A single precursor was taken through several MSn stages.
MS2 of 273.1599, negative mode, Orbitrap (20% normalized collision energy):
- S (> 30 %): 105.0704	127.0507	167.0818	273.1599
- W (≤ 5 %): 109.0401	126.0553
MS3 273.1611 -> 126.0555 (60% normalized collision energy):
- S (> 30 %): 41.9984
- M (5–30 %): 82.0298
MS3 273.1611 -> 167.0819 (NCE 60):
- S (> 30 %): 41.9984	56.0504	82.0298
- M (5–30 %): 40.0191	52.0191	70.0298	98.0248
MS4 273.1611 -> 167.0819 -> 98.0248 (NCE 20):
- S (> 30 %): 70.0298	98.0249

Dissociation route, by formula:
C16H21N2O2- -(C10H13N)-> C6H8NO2-
C16H21N2O2- -(C8H10)-> C8H11N2O2- -(C4H7N)-> C4H4NO2-
adduct	[M-H]-
formula	C16H22N2O2
smiles	Cc1ccccc1CC(C)(C)NC(=O)C1CCC(=O)N1
